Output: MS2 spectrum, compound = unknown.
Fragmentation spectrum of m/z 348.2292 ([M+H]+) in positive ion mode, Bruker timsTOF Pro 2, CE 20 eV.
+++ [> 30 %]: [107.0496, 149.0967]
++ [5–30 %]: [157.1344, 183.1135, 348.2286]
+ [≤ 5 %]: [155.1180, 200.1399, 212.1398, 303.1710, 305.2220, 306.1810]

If [M+H]+ is correct, the neutral compound is 348.2292 - 1.0073 = 347.2219 Da.
With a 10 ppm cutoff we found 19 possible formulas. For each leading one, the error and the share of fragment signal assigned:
C12H29N9OS +1.0 ppm, 100%
C19H29N3O3 +3.0 ppm, 100%
C13H30N7O2P +5.9 ppm, 100%
C12H26FN9O2 +7.4 ppm, 100%
C14H27F2N7O -7.5 ppm, 98%
Result: C19H29N3O3 (+3.0 ppm, RDBE 7). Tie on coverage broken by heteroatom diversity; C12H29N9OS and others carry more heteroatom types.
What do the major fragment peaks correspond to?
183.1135 C9H15N2O2+, loss of C10H15NO
157.1344 C8H17N2O+, loss of C11H13NO2
149.0967 C10H13O+, loss of C9H17N3O2
107.0496 C7H7O+, loss of C12H23N3O2
Structure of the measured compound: N3-ethyl-N1-{[2-(propan-2-yloxy)phenyl]methyl}piperidine-1,3-dicarboxamide, C19H29N3O3, CCNC(=O)C1CCCN(C(=O)NCc2ccccc2OC(C)C)C1.
